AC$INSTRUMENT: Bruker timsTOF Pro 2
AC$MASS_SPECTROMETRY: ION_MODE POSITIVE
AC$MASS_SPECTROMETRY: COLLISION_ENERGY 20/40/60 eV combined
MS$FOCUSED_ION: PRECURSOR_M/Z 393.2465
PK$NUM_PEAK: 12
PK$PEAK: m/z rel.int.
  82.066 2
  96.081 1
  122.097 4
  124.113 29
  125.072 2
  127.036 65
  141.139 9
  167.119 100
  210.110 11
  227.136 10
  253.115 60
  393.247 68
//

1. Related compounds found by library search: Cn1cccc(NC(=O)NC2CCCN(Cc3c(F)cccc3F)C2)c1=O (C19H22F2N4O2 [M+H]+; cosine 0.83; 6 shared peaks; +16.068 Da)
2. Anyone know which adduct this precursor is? [M+H]+
3. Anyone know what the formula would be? C21H30F2N4O
4. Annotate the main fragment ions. 253.115 C13H15F2N2O+; 227.136 C12H17F2N2+; 210.110 C12H14F2N+; 167.119 C9H15N2O+; 141.139 C8H17N2+; 127.036 C7H5F2+; 124.113 C8H14N+
5. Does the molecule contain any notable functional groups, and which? tertiary amine; urea; benzene ring; piperidine; aryl fluoride
6. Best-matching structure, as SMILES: O=C(NC1CCN(Cc2ccc(F)c(F)c2)CC1)NC1CCN(C2CC2)CC1
7. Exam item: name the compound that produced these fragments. 1-(1-cyclopropylpiperidin-4-yl)-3-{1-[(3,4-difluorophenyl)methyl]piperidin-4-yl}urea
